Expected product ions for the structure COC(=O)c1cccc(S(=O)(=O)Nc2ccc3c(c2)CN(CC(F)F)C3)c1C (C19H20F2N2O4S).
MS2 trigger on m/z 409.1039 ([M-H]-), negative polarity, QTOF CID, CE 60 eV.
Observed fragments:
149.060	999
137.006	792
197.089	780
108.004	581
196.080	564
343.075	453
213.022	440
195.012	419
CCS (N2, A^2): 269.7
